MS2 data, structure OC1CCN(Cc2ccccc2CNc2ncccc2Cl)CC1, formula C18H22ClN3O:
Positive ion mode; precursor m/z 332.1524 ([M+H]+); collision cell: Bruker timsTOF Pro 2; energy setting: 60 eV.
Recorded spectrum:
76.019 <9> <C5H2N+>, 77.039 <17> <C6H5+>, 79.055 <11> <C6H7+>, 91.055 <9> <C7H7+>, 103.055 <27> <C8H7+>, 105.071 <71> <C8H9+>, 111.996 <100> <C5H3ClN+>, 139.006 <11> <C6H4ClN2+>, 195.092 <4> <C13H11N2+>, 229.053 <6> <C13H10ClN2+>, 231.061 <5>
Ion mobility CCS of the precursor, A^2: 172.7
